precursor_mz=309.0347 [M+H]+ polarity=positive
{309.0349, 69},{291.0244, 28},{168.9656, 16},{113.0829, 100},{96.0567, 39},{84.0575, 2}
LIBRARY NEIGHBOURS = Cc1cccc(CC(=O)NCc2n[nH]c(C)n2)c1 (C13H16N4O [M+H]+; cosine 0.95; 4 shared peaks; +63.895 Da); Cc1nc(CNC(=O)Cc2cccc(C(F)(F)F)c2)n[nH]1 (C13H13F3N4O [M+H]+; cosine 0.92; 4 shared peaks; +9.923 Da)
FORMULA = C12H13BrN4O
SMILES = Cc1nc(CNC(=O)Cc2cccc(Br)c2)n[nH]1
INSTRUMENT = Bruker timsTOF Pro 2
COLLISION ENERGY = 20 eV
CCS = 166.2
